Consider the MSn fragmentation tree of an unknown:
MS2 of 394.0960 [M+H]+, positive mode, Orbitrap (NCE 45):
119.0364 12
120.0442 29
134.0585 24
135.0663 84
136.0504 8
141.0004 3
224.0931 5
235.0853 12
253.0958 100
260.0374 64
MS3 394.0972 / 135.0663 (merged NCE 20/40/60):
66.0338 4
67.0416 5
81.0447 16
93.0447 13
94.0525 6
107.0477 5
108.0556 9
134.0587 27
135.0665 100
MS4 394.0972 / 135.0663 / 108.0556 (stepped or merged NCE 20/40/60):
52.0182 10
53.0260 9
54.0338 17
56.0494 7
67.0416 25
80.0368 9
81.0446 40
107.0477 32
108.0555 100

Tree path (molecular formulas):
C19H16N5O3S+, minus C13H9NO3S gives C6H7N4+, minus CHN gives C5H6N3+
Q: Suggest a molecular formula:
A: C19H15N5O3S
Q: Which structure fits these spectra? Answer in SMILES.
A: O=C(Nc1nc2ccncc2[nH]1)c1ccc(NS(=O)(=O)c2ccccc2)cc1
